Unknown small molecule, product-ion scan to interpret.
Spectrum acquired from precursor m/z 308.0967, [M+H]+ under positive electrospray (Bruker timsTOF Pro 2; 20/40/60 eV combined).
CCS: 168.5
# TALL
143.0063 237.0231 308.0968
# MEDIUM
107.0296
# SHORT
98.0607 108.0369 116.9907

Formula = C15H15ClFN3O
Groups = amide; benzene ring; pyrrolidine; pyrazole; aryl fluoride; aryl chloride
Name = 1-[(2-chloro-6-fluorophenyl)methyl]-4-(pyrrolidine-1-carbonyl)-1H-pyrazole
Smiles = O=C(c1cnn(Cc2c(F)cccc2Cl)c1)N1CCCC1
